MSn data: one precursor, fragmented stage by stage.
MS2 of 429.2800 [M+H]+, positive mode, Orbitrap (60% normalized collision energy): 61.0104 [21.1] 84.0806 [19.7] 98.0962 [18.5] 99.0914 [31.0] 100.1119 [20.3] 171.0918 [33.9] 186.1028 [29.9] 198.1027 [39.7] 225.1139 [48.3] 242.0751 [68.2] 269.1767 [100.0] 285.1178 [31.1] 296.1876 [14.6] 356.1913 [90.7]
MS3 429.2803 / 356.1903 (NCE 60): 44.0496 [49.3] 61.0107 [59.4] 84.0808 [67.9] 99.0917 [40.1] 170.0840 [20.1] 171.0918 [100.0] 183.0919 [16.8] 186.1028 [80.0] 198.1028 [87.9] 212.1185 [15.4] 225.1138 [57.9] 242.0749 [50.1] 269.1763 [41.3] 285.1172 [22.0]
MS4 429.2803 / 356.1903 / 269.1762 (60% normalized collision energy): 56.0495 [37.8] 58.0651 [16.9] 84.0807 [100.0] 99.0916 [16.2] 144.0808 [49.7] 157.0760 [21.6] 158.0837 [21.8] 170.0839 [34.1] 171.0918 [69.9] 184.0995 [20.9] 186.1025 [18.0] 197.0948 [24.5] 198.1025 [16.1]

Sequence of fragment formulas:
C23H37N6S+, minus C4H11N gives C19H26N5S+, minus C3H5NS gives C16H21N4+
What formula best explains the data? C23H36N6S. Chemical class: Organoheterocyclic compounds > Diazinanes > Piperazines. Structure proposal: CCN(CC)CCNC(=S)Nc1ccc2nc(N3CCN(CC)CC3)cc(C)c2c1. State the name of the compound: D-I03.
